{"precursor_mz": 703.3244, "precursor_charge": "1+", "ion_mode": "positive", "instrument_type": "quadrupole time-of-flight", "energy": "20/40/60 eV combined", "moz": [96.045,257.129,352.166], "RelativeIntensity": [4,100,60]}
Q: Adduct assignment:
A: [2M+H]+
Q: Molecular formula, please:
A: C20H21N3O3
Q: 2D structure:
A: COC1CC(COc2cccnc2)N(C(=O)Cc2ccc(C#N)cc2)C1
